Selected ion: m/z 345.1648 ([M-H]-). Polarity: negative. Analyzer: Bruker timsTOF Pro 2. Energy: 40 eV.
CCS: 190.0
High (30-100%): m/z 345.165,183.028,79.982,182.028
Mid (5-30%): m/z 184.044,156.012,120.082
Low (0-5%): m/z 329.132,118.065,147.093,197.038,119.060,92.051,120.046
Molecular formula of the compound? C19H26N2O2S. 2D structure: CC(NCc1ccc(C(C)(C)C)cc1)c1cccc(S(N)(=O)=O)c1.
